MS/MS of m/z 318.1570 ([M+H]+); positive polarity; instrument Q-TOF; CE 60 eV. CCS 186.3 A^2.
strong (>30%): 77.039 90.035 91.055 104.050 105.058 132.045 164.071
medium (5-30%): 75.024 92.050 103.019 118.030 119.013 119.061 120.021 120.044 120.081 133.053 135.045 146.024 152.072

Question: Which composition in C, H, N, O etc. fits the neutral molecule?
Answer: C15H19N5O3
Question: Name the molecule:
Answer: methyl 4-[2-(5-tert-butyl-1H-1,2,3,4-tetrazol-1-yl)acetamido]benzoate
Question: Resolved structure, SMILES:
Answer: COC(=O)c1ccc(NC(=O)Cn2nnnc2C(C)(C)C)cc1
